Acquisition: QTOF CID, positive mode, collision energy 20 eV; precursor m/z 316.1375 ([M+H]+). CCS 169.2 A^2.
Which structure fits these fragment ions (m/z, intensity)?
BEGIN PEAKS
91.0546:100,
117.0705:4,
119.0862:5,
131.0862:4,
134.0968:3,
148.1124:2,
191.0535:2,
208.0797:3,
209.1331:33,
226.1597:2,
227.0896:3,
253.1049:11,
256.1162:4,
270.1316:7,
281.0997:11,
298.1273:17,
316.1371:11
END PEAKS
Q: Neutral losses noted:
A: H2O (water) to 298.1273
Q: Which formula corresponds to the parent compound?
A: C18H21NO2S
Q: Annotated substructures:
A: amide, benzene ring
Q: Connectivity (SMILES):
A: Cc1ccccc1CCNC(=O)CS(=O)Cc1ccccc1
